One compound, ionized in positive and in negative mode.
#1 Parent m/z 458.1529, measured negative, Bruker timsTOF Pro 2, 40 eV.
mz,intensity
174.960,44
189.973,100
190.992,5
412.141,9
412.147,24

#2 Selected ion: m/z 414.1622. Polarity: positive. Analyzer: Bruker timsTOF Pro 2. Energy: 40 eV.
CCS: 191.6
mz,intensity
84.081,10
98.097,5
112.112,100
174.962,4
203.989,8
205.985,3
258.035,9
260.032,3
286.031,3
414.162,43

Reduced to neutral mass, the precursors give 413.1547 from 458.1529 as [M+HCOO]-; 413.1549 from 414.1622 as [M+H]+.
1. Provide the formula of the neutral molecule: C19H28ClN3O3S
2. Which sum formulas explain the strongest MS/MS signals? from the [M+HCOO]- precursor, 412.147 C19H27ClN3O3S-, 189.973 C6H5ClNO2S-
3. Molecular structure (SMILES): CCN1CCCC1CNC(=O)C1CCN(S(=O)(=O)c2ccc(Cl)cc2)CC1
